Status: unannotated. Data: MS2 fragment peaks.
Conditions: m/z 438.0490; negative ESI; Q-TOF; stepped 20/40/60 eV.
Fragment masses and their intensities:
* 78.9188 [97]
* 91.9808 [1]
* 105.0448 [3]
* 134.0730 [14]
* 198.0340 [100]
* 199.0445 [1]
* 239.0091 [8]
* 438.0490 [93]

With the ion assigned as [M-H]-, the free molecule has mass 438.0490 + 1.0073 = 439.0563.
Allowing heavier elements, C18H22BrN3O3S fits at -0.6 ppm (RDBE 9).
Fragment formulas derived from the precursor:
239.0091 C11H12BrO-, loss of C7H9N3O2S
198.0340 C7H8N3O2S-, loss of C11H13BrO
78.9188 Br-, loss of C18H21N3O3S; bromide
Putative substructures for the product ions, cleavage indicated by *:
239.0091 *C1(c2cccc(Br)c2)CCOCC1
198.0340 *CNc1ccc(S(=O)(=O)NC)cn1
It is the C18H22BrN3O3S compound drawn as CNS(=O)(=O)c1ccc(NCC2(c3cccc(Br)c3)CCOCC2)nc1.
